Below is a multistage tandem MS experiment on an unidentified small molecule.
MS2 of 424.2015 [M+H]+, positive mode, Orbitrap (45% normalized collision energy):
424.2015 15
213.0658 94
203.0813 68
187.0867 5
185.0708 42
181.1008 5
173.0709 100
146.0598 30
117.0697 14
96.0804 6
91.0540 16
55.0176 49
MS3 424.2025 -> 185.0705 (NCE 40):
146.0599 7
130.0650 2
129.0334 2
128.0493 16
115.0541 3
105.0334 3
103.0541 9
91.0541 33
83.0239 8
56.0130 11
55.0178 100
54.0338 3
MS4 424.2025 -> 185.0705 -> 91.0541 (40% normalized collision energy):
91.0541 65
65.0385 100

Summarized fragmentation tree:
C27H26N3O2+ -(C16H17NO)-> C11H9N2O+ -(C4H2N2O)-> C7H7+
Question: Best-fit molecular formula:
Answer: C27H25N3O2
Question: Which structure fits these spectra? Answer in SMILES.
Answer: O=C(Cn1cnc(-c2ccccc2)cc1=O)NCCC(c1ccccc1)c1ccccc1
